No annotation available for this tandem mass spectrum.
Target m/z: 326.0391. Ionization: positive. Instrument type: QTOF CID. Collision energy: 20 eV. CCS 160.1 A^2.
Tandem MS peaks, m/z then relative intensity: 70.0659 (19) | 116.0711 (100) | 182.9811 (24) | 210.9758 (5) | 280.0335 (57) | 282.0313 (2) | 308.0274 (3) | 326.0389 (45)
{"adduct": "[M+H]+", "neutral_mass": "325.0314", "precursor_ion": "C14H17BrNO3+", "formula": "C14H16BrNO3", "smiles": "c1(CCC(=O)N2CCCC2C(=O)O)cccc(Br)c1"}
